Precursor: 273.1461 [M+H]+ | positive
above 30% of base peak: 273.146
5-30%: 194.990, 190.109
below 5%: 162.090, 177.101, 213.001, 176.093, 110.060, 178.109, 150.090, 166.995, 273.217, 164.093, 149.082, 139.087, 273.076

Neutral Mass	272.1386
Formula	C13H16N6O
Precursor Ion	C13H17N6O+
Fragments	190.109 C9H12N5+
Groups	pyrimidine
Smiles	Cc1cc(CN(C)c2c(C)c(C)nc3ncnn23)no1
Instrument	Orbitrap ID-X
Collision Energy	NCE 20%
